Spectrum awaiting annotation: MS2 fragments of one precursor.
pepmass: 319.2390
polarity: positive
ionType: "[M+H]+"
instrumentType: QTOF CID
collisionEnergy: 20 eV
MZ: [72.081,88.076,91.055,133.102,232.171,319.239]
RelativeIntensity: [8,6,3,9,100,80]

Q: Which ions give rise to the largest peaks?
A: 232.171 C15H22NO+; 133.102 C10H13+; 72.081 C4H10N+
Q: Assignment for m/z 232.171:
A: C15H22NO+
Q: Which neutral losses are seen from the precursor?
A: C4H9NO (morpholine) to 232.171
Q: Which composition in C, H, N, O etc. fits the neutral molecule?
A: C19H30N2O2
Q: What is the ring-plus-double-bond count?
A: 6
Q: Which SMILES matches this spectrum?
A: CCCC(C(=O)NCC(C)(C)N1CCOCC1)c1ccccc1
Q: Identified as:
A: N-[2-methyl-2-(morpholin-4-yl)propyl]-2-phenylpentanamide
